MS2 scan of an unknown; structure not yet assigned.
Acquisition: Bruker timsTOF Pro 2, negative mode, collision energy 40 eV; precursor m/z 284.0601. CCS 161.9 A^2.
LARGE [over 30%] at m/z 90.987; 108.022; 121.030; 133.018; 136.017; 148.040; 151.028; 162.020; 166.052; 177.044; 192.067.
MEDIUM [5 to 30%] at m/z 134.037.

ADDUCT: [M-H]-
FORMULA: C12H15NO5S
GROUPS: amide; phenol; methoxy; benzene ring
SMILES: COc1ccc(C(=O)N2CCS(=O)(=O)CC2)c(O)c1
NAME: 4-(2-hydroxy-4-methoxybenzoyl)-1lambda6-thiomorpholine-1,1-dione
